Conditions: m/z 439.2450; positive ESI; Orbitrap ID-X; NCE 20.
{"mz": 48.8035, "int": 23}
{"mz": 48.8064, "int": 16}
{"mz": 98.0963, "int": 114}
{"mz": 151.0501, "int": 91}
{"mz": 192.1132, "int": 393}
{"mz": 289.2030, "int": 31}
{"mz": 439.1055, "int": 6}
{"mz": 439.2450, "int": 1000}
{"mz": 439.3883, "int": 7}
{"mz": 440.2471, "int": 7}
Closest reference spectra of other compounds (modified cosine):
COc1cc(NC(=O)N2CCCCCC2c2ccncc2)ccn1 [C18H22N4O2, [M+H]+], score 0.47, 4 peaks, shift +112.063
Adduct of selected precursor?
[M+H]+
Candidate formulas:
C23H30N6O3 (-0.5 ppm), C16H35F4N4O3P (-1.3 ppm), C25H39ClO2S (+4.1 ppm); 52 CHNOPSFCl formulas within 5 ppm
Predicted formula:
C23H30N6O3
Formula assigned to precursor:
C23H31N6O3+
Fragment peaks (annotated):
289.2030 C16H25N4O+; 192.1132 C10H14N3O+; 151.0501 C7H7N2O2+; 98.0963 C6H12N+
Suggested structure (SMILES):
Cc1cc(=O)n(CC(=O)N2CCC(COc3ccc4nc(C(C)(C)C)cn4n3)CC2)cn1
